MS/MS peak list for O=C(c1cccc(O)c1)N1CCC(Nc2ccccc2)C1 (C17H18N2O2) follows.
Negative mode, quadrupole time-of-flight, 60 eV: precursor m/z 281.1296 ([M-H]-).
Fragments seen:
```text
mz 92.0268 intensity 645 label C6H4O-
mz 92.0504 intensity 999 label C6H6N-
mz 93.0337 intensity 448 label C6H5O-
mz 105.0352 intensity 43 label C7H5O-
mz 116.0500 intensity 140 label C8H6N-
mz 118.0296 intensity 448 label C7H4NO-
mz 145.0297 intensity 30 label C9H5O2-
mz 146.0223 intensity 189
mz 147.0311 intensity 135 label C8H5NO2-
mz 148.0385 intensity 41 label C8H6NO2-
mz 160.0406 intensity 41 label C9H6NO2-
mz 188.0724 intensity 285 label C11H10NO2-
```
CCS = 175.5
